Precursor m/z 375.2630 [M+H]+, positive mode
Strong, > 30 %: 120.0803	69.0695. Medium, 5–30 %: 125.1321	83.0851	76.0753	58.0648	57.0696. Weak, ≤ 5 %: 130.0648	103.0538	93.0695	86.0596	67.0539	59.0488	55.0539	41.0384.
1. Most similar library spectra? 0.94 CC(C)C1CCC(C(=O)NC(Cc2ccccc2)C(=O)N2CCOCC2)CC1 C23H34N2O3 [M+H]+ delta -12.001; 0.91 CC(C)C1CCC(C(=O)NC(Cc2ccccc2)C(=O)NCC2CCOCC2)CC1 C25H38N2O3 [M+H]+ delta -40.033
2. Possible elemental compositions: C16H35N6O2P (-0.5 ppm), C22H34N2O3 (-3.3 ppm), C20H33F3N2O (+3.3 ppm), C18H30N8O (+3.9 ppm); 10 CHNOPSFCl formulas within 5 ppm
3. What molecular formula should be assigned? C22H34N2O3
4. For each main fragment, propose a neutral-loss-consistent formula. 120.0803 C8H10N+, 83.0851 C6H11+, 69.0695 C5H9+
5. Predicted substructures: amide, alcohol, benzene ring
6. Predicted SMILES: CC(CO)NC(=O)C(Cc1ccccc1)NC(=O)C1CCC(C(C)C)CC1
7. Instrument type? Orbitrap ID-X
8. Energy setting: NCE 60
